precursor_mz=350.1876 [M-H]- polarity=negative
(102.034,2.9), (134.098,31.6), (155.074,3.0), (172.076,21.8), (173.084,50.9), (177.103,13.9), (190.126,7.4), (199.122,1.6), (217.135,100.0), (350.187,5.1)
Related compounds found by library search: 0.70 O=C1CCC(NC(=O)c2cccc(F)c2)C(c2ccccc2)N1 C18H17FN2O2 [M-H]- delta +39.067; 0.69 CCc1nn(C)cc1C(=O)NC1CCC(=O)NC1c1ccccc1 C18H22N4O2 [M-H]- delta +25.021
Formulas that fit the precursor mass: C21H25N3O2 (+0.6 ppm), C18H29ClF3N (+2.3 ppm), C18H29N3O2S (-9.0 ppm); 31 CHNOPSFCl formulas within 10 ppm
Chemical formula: C21H25N3O2
Any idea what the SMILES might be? CN(C)Cc1ccc(C(=O)NC2CCC(=O)NC2c2ccccc2)cc1
Which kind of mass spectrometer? Bruker timsTOF Pro 2
Collision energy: 40 eV
CCS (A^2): 196.8
